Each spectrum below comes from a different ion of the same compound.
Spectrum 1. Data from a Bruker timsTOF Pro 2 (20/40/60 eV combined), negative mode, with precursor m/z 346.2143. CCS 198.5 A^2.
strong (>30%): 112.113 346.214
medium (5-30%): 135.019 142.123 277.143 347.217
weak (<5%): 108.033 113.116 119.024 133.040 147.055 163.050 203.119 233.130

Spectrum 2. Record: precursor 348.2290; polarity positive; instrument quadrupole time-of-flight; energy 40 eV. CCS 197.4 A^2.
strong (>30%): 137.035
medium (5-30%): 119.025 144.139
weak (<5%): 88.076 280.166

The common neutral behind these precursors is 347.2216 from 346.2143 as [M-H]-; 347.2217 from 348.2290 as [M+H]+.
{"formula": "C19H29N3O3", "fragments": "from the [M-H]- precursor, 277.143 C14H19N3O3-, 233.130 C13H17N2O2-, 142.123 C8H16NO-, 135.019 C6H3N2O2-, 112.113 C7H14N-", "smiles": "CC(C)C1CN(C(=O)Nc2ccc(OC3CCCC3)nc2)CCCO1", "name": "N-[6-(cyclopentyloxy)pyridin-3-yl]-2-(propan-2-yl)-1,4-oxazepane-4-carboxamide"}
